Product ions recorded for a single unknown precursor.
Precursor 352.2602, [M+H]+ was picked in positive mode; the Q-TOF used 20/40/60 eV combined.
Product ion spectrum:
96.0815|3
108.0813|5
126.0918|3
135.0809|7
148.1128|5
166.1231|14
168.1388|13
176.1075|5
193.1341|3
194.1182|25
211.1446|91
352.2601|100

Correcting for [M+H]+, the parent compound comes out at 352.2602 - 1.0073 = 351.2529 Da.
Within 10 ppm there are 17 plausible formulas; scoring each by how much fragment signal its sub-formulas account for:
C19H33N3O3 +2.1 ppm, 98%
C24H33NO -9.4 ppm, 30%
C15H29N9O +9.7 ppm, 32%
With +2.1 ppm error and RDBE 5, C19H33N3O3 fits the fragments better than the alternatives.
Diagnostic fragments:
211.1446 C11H19N2O2+, loss of C8H15NO
194.1182 C11H16NO2+, loss of C8H18N2O
193.1341 C11H17N2O+, loss of C8H17NO2
176.1075 C11H14NO+, loss of C8H20N2O2
168.1388 C10H18NO+, loss of C9H16N2O2
166.1231 C10H16NO+, loss of C9H18N2O2
148.1128 C10H14N+, loss of C9H20N2O3
135.0809 C9H11O+, loss of C10H23N3O2
108.0813 C7H10N+, loss of C12H24N2O3
Fragment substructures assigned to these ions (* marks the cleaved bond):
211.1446 *CN1CCC(C2OCCC2C(N)=O)CC1
168.1388 *CN1CCC(C2OCCC2*)CC1
166.1231 *CN1CCC(C2OCCC2*)CC1
Result: (2R,3S)-2-(1-{[cyclohexyl(methyl)carbamoyl]methyl}piperidin-4-yl)oxolane-3-carboxamide | C19H33N3O3 | CN(C(=O)CN1CCC(C2OCCC2C(N)=O)CC1)C1CCCCC1
